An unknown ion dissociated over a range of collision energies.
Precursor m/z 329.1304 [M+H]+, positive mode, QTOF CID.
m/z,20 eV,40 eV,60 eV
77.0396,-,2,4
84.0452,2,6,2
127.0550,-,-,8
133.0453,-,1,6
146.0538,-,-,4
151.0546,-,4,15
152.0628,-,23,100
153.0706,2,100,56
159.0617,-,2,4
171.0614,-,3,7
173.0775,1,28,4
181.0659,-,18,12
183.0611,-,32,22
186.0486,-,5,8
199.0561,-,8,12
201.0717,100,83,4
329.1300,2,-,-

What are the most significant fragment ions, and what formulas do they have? 201.0717 C13H10FO+, 199.0561 C13H8FO+, 183.0611 C13H8F+, 173.0775 C12H10F+, 151.0546 C12H7+. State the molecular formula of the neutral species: C18H17FN2O3. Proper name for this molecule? N-{[2-(2-fluorophenoxy)phenyl]methyl}-5-oxopyrrolidine-2-carboxamide. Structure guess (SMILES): c1ccc(CNC(=O)C2CCC(=O)N2)c(Oc2ccccc2F)c1.
